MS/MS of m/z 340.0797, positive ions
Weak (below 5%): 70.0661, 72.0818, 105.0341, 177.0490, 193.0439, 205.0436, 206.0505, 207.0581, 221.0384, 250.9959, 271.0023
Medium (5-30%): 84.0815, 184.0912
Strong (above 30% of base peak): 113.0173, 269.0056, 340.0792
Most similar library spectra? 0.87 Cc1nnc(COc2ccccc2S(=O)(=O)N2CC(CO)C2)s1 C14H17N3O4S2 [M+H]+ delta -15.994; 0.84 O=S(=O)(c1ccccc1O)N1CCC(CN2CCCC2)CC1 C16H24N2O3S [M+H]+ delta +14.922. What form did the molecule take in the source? [M+H]+. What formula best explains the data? C14H17N3O3S2. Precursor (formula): C14H18N3O3S2+. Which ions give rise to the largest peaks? 269.0056 C10H9N2O3S2+; 206.0505 C10H10N2OS+; 205.0436 C10H9N2OS+; 113.0173 C4H5N2S+; 72.0818 C4H10N+. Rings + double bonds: 8. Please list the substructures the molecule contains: sulfonamide, benzene ring, pyrrolidine. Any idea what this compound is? 2-methyl-5-{[2-(pyrrolidine-1-sulfonyl)phenoxy]methyl}-1,3,4-thiadiazole. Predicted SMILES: Cc1nnc(COc2ccccc2S(=O)(=O)N2CCCC2)s1. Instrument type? Bruker timsTOF Pro 2. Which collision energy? 20/40/60 eV combined.
